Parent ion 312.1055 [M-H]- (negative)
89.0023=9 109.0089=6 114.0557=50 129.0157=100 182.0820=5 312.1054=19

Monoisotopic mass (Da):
313.1126
Identify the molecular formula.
C15H17F2NO4
Which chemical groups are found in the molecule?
carboxylic acid, amide, benzene ring, pyrrolidine, aryl fluoride
Q: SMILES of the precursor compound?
c1c(F)ccc(OCCCC(=O)N2CCCC2C(=O)O)c1F
Which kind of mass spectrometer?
Bruker timsTOF Pro 2
Which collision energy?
20/40/60 eV combined
Collision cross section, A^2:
170.2
